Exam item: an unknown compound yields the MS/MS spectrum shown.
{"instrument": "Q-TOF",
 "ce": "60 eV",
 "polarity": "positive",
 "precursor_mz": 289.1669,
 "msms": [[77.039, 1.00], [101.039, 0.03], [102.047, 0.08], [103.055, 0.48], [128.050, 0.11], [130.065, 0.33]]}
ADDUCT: [M+H]+
FORMULA: C15H20N4O2
SMILES: C1(C)(CO)COCCN1Cc1cn(-c2ccccc2)nn1
